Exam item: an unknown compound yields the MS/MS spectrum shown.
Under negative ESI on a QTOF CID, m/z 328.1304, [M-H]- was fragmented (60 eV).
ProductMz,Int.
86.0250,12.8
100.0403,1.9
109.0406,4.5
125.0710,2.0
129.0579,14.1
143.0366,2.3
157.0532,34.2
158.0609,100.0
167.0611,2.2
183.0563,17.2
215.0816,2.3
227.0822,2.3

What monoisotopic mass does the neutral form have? 329.1376
Q: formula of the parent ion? C17H18N3O4-
Peak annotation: 183.0563 C11H7N2O-; 158.0609 C10H8NO-; 157.0532 C10H7NO-
Assign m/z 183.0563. C11H7N2O-
The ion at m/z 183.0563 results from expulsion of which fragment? C6H11NO3
From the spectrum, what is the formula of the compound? C17H19N3O4
RDB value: 10
Notes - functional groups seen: amide; benzene ring; pyridine; morpholine
Report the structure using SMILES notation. CNC(=O)C1CN(C(=O)c2cnc3c(C)cccc3c2O)CCO1
